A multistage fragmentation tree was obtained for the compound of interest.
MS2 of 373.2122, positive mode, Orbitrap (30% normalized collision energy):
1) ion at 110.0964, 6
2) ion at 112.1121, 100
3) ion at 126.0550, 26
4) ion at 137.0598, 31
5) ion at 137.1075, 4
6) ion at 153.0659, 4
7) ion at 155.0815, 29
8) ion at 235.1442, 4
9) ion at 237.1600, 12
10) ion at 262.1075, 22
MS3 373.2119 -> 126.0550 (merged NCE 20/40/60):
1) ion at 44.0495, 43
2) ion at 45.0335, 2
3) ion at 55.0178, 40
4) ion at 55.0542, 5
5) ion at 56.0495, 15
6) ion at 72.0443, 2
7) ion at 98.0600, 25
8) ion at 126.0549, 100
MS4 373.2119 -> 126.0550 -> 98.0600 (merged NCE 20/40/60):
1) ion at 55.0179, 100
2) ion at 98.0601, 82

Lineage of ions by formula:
C21H29N2O4+ -(C15H21NO2)-> C6H8NO2+ -(CO)-> C5H8NO+
- By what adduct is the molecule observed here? [M+H]+
- Which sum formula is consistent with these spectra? C21H28N2O4
- Assigned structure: COc1ccc2c(c1)OCCN(C(=O)C1CC(=O)N(C3CCCCC3)C1)C2
